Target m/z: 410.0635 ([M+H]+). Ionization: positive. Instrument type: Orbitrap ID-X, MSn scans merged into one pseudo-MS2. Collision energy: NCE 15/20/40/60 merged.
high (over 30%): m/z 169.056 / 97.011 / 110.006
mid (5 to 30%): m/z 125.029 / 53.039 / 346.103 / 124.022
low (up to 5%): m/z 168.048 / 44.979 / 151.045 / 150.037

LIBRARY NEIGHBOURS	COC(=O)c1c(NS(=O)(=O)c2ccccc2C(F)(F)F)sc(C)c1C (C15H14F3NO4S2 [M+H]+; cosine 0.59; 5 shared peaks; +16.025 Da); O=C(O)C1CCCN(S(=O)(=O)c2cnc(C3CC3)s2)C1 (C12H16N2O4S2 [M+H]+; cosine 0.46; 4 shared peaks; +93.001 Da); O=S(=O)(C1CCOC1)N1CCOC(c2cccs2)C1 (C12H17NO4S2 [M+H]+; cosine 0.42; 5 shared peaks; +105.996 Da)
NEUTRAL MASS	409.0566
FORMULA	C17H16FN3O4S2
FRAGMENTS	169.056 C8H11NOS+; 125.029 C6H7NS+; 110.006 C5H4NS+
CLASS	Isoquinolines and derivatives / Isoquinolones and derivatives
SMILES	O=c1[nH]ccc2cc(F)c(NS(=O)(=O)c3ccc(N4CCC(O)C4)s3)cc12
